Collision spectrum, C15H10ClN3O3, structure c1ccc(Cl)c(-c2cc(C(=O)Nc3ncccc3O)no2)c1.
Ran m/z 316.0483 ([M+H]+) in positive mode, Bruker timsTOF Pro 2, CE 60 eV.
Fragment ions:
BIG PEAKS, above 30% of base peak: m/z 94.0288 / 137.0346
MID-SIZE PEAKS, 5-30%: m/z 138.9945 / 110.9996 / 122.9997 / 150.0103 / 66.0335 / 125.0152 / 148.0082
SMALL PEAKS, below 5%: m/z 75.0226 / 114.0338 / 117.0584 / 115.0407 / 67.0176 / 161.0037
Collision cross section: 173.0
